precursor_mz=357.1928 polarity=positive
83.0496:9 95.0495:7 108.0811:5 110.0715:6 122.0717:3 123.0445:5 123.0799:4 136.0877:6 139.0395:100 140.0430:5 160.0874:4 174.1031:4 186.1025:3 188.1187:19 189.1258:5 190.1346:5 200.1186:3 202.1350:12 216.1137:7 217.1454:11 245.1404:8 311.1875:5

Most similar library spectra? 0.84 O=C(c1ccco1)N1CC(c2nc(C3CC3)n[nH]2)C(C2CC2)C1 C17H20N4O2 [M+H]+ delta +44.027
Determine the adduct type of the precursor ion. [M+H]+
Neutral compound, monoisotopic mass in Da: 356.1848
Candidate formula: C19H24N4O3
Annotated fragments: 202.1350 C12H16N3+, 188.1187 C11H14N3+, 139.0395 C7H7O3+
Which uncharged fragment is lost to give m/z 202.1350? C7H9NO3
Canonical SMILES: N1(C(=O)c2oc(CO)cc2C)CC(c2nc(C3CC3)n[nH]2)C(C2CC2)C1
Instrument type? Bruker timsTOF Pro 2
CE: 40 eV
CCS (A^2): 187.5
